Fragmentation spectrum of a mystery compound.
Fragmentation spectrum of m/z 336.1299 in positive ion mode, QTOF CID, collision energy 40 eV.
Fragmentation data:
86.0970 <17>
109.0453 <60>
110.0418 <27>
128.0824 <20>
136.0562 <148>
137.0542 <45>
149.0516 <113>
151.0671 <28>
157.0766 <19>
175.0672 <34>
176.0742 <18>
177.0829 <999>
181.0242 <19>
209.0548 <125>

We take [M+H]+, so the intact neutral weighs 336.1299 - 1.0073 = 335.1226 Da.
Accurate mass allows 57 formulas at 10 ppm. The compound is C15H18FN5OS (+3.0 ppm, 9 rings plus double bonds).
Can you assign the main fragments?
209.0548 C10H10FN2S+, loss of C5H9N3O
177.0829 C10H10FN2+, loss of C5H9N3OS
175.0672 C10H8FN2+, loss of C5H11N3OS
149.0516 C8H6FN2+, loss of C7H13N3OS
109.0453 C7H6F+, loss of C8H13N5OS; fluorobenzyl
The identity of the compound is CCn1c(CSc2nncn2CCOC)nc2c(F)cccc21, formula C15H18FN5OS.
